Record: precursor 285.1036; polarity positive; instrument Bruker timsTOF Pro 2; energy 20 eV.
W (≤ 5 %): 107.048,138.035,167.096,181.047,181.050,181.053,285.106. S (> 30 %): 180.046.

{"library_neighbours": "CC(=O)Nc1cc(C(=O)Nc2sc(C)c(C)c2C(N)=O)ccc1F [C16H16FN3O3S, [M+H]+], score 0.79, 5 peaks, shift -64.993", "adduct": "[M+H-CH3OH]+", "formula": "C17H17FN2O3", "precursor_ion": "C16H14FN2O2+", "smiles": "COCc1ccc(NC(=O)c2ccc(F)c(NC(C)=O)c2)cc1"}
